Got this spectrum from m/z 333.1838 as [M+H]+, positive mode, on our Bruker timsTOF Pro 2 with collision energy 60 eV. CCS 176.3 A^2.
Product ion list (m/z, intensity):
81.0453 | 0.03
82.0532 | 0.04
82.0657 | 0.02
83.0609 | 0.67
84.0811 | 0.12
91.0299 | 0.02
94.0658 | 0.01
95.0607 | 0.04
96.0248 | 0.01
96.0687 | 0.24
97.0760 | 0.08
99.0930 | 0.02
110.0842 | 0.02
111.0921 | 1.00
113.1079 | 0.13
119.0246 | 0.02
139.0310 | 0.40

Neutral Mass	332.1761
Precursor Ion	C16H22FN6O+
Fragments	139.0310 C6H4FN2O+; 113.1079 C6H13N2+; 111.0921 C6H11N2+; 84.0811 C5H10N+; 83.0609 C4H7N2+
Formula	C16H21FN6O
Rdbe	9
Groups	tertiary amine, urea, pyridine, piperazine, imidazole, aryl fluoride
Name	4-ethyl-N-(3-fluoropyridin-4-yl)-3-(1-methyl-1H-imidazol-2-yl)piperazine-1-carboxamide
Smiles	CCN1CCN(C(=O)Nc2ccncc2F)CC1c1nccn1C
